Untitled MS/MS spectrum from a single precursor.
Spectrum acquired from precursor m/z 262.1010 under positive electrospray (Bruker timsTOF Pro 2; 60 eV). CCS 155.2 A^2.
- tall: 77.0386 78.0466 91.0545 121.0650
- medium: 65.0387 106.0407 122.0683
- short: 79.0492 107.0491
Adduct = [M+H]+
Neutral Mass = 261.0936
Precursor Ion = C13H16N3OS+
Fragments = 121.0650 C8H9O+, 78.0466 C6H6+, 77.0386 C6H5+
Diagnostic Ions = 121.0650 = methoxybenzyl, 107.0491 = hydroxybenzyl, 91.0545 = benzyl/tropylium, 77.0386 = phenyl
Formula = C13H15N3OS
Rdbe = 8
Groups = methoxy, thioether, benzene ring
Smiles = COc1ccc(CSc2nnc(C3CC3)[nH]2)cc1
